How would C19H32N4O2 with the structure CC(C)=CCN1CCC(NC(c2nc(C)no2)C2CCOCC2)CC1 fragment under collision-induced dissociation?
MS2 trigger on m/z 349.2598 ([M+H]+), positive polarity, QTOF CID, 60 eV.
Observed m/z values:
Product m/z | rel_int | assignment
:-: | :-: | :-:
67.055 | 10 | C5H7+
69.070 | 82 | C5H9+
79.054 | 5 | C6H7+
81.070 | 7 | C6H9+
82.065 | 21 | C5H8N+
84.081 | 100 | C5H10N+
96.082 | 3 | C6H10N+
97.066 | 37 | C6H9O+
99.081 | 31 | C6H11O+
114.090 | 3 | C6H12NO+
142.123 | 57 | C8H16NO+
152.145 | 3 | C10H18N+
154.124 | 8 | C9H16NO+
Ion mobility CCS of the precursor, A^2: 187.9
